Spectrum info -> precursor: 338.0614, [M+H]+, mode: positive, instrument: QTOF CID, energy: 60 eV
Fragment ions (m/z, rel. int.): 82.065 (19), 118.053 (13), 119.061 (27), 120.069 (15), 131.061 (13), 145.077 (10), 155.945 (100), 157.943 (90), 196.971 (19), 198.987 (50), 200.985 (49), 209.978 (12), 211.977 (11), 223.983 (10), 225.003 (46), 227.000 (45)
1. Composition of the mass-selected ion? C13H17BrN5O+
2. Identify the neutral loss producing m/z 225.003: C4H7N3O
3. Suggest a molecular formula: C13H16BrN5O
4. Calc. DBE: 8
5. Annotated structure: n1c(C)noc1CN1CCN(c2ccc(Br)cn2)CC1
